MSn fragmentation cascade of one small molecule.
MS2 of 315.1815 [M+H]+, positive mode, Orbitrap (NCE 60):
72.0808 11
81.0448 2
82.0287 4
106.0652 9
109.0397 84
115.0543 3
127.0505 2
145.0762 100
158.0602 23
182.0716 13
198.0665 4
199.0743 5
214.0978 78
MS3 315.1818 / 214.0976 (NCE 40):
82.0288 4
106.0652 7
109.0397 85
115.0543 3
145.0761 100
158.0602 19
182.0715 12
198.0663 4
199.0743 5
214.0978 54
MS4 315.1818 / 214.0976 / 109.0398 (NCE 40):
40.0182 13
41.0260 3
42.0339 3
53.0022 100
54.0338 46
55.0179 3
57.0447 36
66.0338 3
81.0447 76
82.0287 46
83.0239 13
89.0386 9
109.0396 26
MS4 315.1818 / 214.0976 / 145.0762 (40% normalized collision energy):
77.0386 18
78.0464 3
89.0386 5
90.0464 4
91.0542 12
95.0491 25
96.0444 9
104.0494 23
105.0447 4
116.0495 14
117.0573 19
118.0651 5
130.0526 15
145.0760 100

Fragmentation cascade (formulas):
C17H23N4O2+, minus C5H11NO gives C12H12N3O+, minus C7H7N gives C5H5N2O+
C17H23N4O2+, minus C5H11NO gives C12H12N3O+, minus C3H3NO gives C9H9N2+
Question: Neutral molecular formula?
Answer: C17H22N4O2
Question: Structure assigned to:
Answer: N-({4-[(4-methoxypyrimidin-2-yl)amino]phenyl}methyl)-N-(propan-2-yl)acetamide
Question: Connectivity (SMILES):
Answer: CC(C)N(Cc1ccc(Nc2nccc(OC)n2)cc1)C(C)=O
